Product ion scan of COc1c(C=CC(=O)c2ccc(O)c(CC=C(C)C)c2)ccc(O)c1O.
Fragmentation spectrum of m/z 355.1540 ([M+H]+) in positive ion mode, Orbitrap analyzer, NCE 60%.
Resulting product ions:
big peaks (30-100%):
178.0264 [C9H6O4+]; 150.0313 [C8H6O3+]; 133.0285 [C8H5O2+]
mid-size peaks (5-30%):
193.0497 [C10H9O4+]; 189.0912 [C12H13O2+]; 151.0391 [C8H7O3+]; 135.0442 [C8H7O2+]; 77.0386 [C6H5+]
